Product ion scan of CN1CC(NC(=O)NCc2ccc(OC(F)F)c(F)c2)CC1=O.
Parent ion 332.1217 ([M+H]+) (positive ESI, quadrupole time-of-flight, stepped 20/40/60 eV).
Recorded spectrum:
mz,intensity
70.0654,42
98.0606,999
115.0872,124
125.0404,188
175.0374,127
235.0704,32
332.1223,83
CCS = 167.5
